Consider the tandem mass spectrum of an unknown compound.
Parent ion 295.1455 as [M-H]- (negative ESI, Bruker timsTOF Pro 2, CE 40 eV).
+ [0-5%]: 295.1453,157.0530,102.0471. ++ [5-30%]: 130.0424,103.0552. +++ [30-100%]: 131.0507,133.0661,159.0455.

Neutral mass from [M-H]-: 295.1455 + 1.0073 = 296.1528 Da.
With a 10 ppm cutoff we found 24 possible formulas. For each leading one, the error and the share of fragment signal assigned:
C18H20N2O2 +1.0 ppm, 100%
C15H21FN2O3 -2.9 ppm, 100%
C16H25O3P -4.6 ppm, 99%
Tied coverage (C18H20N2O2 / C15H21FN2O3). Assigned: C18H20N2O2 | +1.0 ppm | RDBE 10
Reading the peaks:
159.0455 C10H7O2-, loss of C8H12N2
133.0661 C9H9O-, loss of C9H10N2O
131.0507 C9H7O-, loss of C9H12N2O
130.0424 C9H6O-, loss of C9H13N2O
103.0552 C8H7-, loss of C10H12N2O2
Possible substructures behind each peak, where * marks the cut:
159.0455 *C(=O)C1CCc2cccc(O)c21
133.0661 *C1CCc2cccc(O)c21
131.0507 *C1CCc2cccc(O)c21
This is 7-hydroxy-N-[3-(pyridin-3-yl)propyl]-2,3-dihydro-1H-indene-1-carboxamide (C18H20N2O2): c1ncccc1CCCNC(=O)C1CCc2cccc(O)c21
